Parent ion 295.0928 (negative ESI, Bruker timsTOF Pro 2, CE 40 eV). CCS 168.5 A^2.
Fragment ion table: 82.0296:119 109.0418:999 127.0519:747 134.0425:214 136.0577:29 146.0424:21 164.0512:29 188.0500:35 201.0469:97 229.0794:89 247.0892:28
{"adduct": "[M-H]-", "formula": "C14H17FN2O2S", "smiles": "CSCc1cc(F)ccc1CNC(=O)C1CCC(=O)N1"}
